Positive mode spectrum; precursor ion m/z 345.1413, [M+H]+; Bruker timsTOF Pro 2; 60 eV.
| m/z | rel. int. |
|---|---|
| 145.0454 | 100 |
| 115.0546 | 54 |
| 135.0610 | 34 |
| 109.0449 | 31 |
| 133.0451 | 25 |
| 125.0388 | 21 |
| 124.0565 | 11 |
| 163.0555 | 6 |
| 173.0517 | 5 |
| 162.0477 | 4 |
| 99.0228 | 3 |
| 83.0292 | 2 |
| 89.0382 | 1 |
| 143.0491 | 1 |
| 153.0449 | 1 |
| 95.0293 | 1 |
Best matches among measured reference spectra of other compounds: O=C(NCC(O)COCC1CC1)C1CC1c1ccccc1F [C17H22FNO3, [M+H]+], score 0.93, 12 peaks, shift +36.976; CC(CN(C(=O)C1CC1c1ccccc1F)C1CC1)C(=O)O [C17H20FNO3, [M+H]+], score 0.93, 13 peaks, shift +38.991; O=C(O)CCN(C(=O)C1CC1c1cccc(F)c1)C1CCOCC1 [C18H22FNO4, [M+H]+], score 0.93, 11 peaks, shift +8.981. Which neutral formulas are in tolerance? C19H18F2N2O2 (+1.1 ppm), C12H15F3N8O (+5.6 ppm), C14H16F4N6 (-9.4 ppm); 70 CHNOPSFCl formulas within 10 ppm. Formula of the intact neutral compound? C19H18F2N2O2. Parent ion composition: C19H19F2N2O2+. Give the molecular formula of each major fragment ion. 163.0555 C10H8FO+; 162.0477 C10H7FO+; 133.0451 C9H6F+; 125.0388 C10H5+; 115.0546 C9H7+; 109.0449 C7H6F+. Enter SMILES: c1cc(N(CCC(N)=O)C(=O)C2CC2c2ccc(F)cc2)ccc1F.
